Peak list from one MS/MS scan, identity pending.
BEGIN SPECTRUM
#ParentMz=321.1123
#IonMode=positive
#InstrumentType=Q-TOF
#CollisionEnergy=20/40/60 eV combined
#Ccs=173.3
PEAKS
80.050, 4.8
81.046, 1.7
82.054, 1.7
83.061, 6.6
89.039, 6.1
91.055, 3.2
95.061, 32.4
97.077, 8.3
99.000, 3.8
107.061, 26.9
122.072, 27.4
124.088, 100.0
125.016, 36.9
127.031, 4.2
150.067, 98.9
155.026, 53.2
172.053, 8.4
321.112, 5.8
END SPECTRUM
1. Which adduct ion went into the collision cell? [M+H]+
2. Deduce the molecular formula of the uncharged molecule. C15H17ClN4O2
3. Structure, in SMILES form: COc1cccc(Cl)c1CNC(=O)NCc1ccnc(C)n1
